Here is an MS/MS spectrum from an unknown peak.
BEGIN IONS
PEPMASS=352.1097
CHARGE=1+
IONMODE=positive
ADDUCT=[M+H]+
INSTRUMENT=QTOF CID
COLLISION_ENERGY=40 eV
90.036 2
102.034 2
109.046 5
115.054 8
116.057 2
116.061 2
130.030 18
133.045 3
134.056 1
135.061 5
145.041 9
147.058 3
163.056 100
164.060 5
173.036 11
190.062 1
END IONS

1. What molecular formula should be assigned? C19H14FN3O3
2. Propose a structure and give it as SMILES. Cc1c(CNC(=O)c2n[nH]c(=O)c3ccccc23)oc2ccc(F)cc12
3. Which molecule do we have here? N-[(5-fluoro-3-methyl-1-benzofuran-2-yl)methyl]-4-oxo-3,4-dihydrophthalazine-1-carboxamide
